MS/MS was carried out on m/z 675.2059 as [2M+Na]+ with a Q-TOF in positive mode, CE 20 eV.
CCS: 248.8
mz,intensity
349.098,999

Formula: C15H16F2N2O4
